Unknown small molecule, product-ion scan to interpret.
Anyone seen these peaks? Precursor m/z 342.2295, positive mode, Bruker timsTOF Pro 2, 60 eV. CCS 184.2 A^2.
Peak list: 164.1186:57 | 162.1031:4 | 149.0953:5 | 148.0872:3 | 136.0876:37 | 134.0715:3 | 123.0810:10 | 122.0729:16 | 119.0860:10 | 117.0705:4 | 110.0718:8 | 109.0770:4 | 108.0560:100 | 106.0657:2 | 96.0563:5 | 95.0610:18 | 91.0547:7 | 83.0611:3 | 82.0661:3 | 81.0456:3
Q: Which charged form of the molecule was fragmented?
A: [M+H]+
Q: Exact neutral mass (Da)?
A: 341.2216
Q: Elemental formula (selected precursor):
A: C19H28N5O+
Q: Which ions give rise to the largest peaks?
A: 164.1186 C9H14N3+; 136.0876 C7H10N3+; 122.0729 C6H8N3+; 119.0860 C9H11+; 110.0718 C5H8N3+; 108.0560 C5H6N3+; 95.0610 C5H7N2+; 91.0547 C7H7+
Q: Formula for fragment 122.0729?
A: C6H8N3+
Q: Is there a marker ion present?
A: 91.0547 = benzyl/tropylium
Q: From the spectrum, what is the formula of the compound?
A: C19H27N5O
Q: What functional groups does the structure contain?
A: aniline nitrogen, urea, benzene ring, piperidine, pyrazole
Q: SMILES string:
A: Cc1cccc(CCNC(=O)NC2CCCN(c3cnn(C)c3)C2)c1
